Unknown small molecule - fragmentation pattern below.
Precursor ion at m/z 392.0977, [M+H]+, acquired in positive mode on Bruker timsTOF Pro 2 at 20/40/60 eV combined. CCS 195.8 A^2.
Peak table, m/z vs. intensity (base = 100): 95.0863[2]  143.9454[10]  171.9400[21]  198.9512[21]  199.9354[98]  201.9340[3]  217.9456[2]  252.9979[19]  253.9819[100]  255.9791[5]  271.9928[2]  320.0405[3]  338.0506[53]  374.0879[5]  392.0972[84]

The [M+H]+ assignment implies a neutral mass of 392.0977 - 1.0073 = 391.0904 Da.
Allowing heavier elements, C18H22BrN3O2 fits at +2.3 ppm (RDBE 9).
Top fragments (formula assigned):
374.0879 C18H21BrN3O+, loss of water (H2O)
338.0506 C14H17BrN3O2+, loss of C4H6
253.9819 C10H9BrNO2+, loss of C8H14N2
252.9979 C10H10BrN2O+, loss of C8H13NO
199.9354 C6H3BrNO2+, loss of C12H20N2
198.9512 C6H4BrN2O+, loss of C12H19NO
171.9400 C5H3BrNO+, loss of C13H20N2O
143.9454 C4H3BrN+, loss of C14H20N2O2
The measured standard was 5-bromo-N-[(4-cyanocyclohexyl)methyl]-2-(cyclopropylmethoxy)pyridine-3-carboxamide (C18H22BrN3O2), SMILES N#CC1CCC(CNC(=O)c2cc(Br)cnc2OCC2CC2)CC1.
